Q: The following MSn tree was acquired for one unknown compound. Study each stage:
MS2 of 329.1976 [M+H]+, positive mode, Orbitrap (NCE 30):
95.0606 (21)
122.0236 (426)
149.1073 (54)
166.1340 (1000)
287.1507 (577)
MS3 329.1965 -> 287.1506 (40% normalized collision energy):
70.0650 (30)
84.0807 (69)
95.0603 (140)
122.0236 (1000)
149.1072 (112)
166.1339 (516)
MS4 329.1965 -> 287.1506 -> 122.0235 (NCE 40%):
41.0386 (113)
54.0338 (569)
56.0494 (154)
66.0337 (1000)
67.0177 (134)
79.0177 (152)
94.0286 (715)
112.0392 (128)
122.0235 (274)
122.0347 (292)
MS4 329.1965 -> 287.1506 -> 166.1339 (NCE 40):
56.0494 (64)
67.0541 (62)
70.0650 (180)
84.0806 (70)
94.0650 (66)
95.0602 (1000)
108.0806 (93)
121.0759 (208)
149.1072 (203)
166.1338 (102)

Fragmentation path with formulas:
C18H25N4O2+ -(C3H6)-> C15H19N4O2+ -(C9H15N3)-> C6H4NO2+
C18H25N4O2+ -(C3H6)-> C15H19N4O2+ -(C6H3NO2)-> C9H16N3+
Q: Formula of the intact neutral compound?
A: C18H24N4O2
Q: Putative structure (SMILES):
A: CC(C)Oc1ccc(C(=O)N2CCCC(c3cnn(C)c3)C2)cn1
